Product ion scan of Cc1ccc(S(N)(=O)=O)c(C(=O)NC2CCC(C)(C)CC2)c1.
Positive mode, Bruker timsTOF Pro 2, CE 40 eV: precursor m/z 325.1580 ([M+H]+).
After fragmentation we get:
69.070	157
79.055	50
89.039	83
106.066	291
117.034	518
134.061	999
198.022	202
215.050	104
